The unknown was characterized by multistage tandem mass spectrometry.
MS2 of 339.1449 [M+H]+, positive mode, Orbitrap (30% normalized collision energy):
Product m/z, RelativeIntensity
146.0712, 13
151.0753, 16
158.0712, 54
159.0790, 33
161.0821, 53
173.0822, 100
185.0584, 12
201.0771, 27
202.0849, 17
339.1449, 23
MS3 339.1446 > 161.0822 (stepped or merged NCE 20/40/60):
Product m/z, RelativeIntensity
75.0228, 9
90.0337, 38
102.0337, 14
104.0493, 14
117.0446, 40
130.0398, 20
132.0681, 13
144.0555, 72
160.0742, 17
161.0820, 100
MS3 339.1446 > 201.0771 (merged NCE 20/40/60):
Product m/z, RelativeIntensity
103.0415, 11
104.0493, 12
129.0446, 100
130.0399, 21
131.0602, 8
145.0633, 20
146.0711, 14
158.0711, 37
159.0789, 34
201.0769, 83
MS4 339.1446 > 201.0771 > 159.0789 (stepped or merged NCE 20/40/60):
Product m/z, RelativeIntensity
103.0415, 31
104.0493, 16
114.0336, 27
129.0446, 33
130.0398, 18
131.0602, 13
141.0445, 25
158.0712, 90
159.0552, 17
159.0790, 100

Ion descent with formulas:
C18H19N4O3+ -(C10H10O3)-> C8H9N4+
C18H19N4O3+ -(C8H10O2)-> C10H9N4O+ -(CNO)-> C9H9N3+
FORMULA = C18H18N4O3
SMILES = CCOc1ccccc1OCC(=O)NN=C1N=C(N)c2ccccc21
